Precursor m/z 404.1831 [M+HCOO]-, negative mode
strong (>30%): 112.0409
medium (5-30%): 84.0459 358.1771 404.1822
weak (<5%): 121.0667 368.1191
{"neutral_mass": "359.1845", "candidate_formulas": "C19H25N3O4 (+1.1 ppm), C17H22FN7O (-5.8 ppm), C11H26FN5O7 (+9.1 ppm), C15H29N5OS2 (+9.9 ppm); 49 CHNOPSFCl formulas within 10 ppm", "formula": "C19H25N3O4", "fragments": "358.1771 C19H24N3O4-, 112.0409 C5H6NO2-, 84.0459 C4H6NO-", "smiles": "CNC(=O)C1CC(=O)N(C2CN(C(=O)COc3ccc(C)cc3C)C2)C1", "instrument": "Bruker timsTOF Pro 2", "collision_energy": "stepped 20/40/60 eV", "ccs": "200.9"}
